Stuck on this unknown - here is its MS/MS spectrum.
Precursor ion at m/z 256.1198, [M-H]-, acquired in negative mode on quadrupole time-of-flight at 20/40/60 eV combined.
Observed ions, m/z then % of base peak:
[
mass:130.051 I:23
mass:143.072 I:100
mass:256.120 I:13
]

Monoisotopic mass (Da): 257.1263
Which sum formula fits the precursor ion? C12H18NO5-
For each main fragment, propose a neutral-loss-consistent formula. 143.072 C7H11O3-; 130.051 C5H8NO3-
Note: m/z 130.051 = C5H8NO3-
If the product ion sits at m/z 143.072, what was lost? C5H7NO2
Formula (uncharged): C12H19NO5
Unsaturation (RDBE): 4
Functional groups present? carboxylic acid, amide, morpholine
Annotation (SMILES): C(=O)(O)C1COCCN1C(=O)CCC1CCCO1
